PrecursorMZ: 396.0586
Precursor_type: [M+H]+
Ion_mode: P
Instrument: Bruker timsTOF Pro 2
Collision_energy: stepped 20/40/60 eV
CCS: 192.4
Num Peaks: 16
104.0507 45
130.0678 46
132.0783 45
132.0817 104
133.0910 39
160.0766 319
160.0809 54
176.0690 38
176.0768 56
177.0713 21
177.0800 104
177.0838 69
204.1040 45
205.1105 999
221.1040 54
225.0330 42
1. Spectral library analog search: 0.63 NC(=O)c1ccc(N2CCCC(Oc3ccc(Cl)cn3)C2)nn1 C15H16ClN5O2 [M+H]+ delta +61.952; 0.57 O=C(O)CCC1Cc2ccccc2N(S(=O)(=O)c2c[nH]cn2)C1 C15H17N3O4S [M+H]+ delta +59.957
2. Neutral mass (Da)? 395.0497
3. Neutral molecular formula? C17H17NO6S2
4. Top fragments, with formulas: 205.1105 C12H15NO2+; 160.0766 C10H10NO+; 132.0817 C9H10N+
5. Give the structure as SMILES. CCOC(=O)c1ccc2c(c1)CCCN2S(=O)(=O)c1cc(C(=O)O)cs1
6. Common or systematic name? 5-{[6-(ethoxycarbonyl)-1,2,3,4-tetrahydroquinolin-1-yl]sulfonyl}thiophene-3-carboxylic acid
